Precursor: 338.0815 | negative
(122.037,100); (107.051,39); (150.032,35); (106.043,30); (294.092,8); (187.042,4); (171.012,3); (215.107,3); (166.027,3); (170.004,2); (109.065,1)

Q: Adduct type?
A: [M-H]-
Q: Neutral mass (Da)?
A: 339.0889
Q: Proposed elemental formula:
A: C14H17N3O5S
Q: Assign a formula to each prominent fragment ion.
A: 294.092 C13H16N3O3S-, 171.012 C7H7O3S-, 107.051 C7H7O-
Q: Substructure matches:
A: carboxylic acid, phenol, sulfonamide, benzene ring, pyrazole
Q: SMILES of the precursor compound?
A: CCc1cc(NS(=O)(=O)c2cc(C)cc(C(=O)O)c2O)nn1C
Q: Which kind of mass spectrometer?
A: Bruker timsTOF Pro 2
Q: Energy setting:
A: 40 eV
Q: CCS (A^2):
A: 176.3
